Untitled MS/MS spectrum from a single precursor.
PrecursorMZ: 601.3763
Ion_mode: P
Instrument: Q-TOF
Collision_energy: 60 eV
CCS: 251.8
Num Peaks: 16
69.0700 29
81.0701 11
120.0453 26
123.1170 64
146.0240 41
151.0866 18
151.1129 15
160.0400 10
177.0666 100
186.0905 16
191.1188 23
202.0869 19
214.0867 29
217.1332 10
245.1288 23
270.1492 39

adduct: [2M+H]+
formula: C18H24N2O2
name: 3-[2,2-dimethyl-3-(2-methylprop-1-en-1-yl)cyclopropaneamido]-N-methylbenzamide
smiles: CNC(=O)c1cccc(NC(=O)C2C(C=C(C)C)C2(C)C)c1
